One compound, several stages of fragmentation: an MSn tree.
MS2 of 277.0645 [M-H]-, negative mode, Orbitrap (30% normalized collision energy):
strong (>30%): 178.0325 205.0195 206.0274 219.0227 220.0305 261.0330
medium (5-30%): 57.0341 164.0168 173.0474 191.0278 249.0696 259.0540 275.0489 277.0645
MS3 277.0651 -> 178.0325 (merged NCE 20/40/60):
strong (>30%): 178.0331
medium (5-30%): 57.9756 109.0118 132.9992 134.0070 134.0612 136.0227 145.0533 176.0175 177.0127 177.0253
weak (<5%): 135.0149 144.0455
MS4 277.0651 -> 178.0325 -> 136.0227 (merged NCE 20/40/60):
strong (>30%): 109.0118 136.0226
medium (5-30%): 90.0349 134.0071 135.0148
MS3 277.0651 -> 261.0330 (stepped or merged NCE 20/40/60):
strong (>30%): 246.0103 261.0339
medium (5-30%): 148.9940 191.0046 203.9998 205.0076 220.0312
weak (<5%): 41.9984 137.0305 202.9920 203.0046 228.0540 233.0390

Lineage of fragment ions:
C13H13N2O3S- -(C4H5NO2)-> C9H8NOS- -(C2H2O)-> C7H6NS-
C13H13N2O3S- -(CH4)-> C12H9N2O3S-
- Anyone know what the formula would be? C13H14N2O3S
- Which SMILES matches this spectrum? CC1(O)CN(C(=O)c2ccc3c(c2)NC(=O)CS3)C1
